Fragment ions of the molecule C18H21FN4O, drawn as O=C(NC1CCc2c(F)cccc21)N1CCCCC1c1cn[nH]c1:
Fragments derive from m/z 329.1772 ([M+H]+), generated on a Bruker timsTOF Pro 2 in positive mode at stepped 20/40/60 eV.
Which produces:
    (84.081 1.00) [C5H10N+]
    (115.055 0.16)
    (127.087 0.06) [C6H11N2O+]
    (133.046 0.07) [C9H6F+]
    (135.061 0.39) [C9H8F+]
    (135.093 0.06)
    (261.141 0.13) [C15H18FN2O+]
    (329.178 0.09) [C18H22FN4O+]
Ion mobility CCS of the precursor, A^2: 178.4
